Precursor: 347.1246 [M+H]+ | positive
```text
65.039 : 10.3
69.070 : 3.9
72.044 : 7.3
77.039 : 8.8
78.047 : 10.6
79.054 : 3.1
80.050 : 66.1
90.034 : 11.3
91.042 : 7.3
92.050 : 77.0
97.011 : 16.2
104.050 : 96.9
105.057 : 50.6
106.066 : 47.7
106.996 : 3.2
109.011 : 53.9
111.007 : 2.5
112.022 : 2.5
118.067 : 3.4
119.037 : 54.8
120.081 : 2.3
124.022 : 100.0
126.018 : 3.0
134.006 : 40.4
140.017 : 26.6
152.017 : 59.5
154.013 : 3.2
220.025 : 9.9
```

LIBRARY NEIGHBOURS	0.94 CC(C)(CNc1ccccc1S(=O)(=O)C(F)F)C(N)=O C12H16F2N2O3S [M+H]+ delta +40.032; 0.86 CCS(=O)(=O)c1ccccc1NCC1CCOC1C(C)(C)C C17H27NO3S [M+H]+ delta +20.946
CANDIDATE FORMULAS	C15H20F2N2O3S (+3.0 ppm), C13H22F4N2S2 (+3.7 ppm), C20H20F2OS (-8.6 ppm); 87 CHNOPSFCl formulas within 10 ppm
FORMULA	C15H20F2N2O3S
PRECURSOR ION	C15H21F2N2O3S+
FRAGMENTS	124.022 C6H6NS+, 105.057 C7H7N+, 80.050 C5H6N+
DIAGNOSTIC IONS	77.039 = phenyl
SMILES	c1cccc(S(=O)(=O)C(F)F)c1NCCC(=O)NC1CCCC1
INSTRUMENT	Bruker timsTOF Pro 2
COLLISION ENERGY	60 eV
CCS	180.6
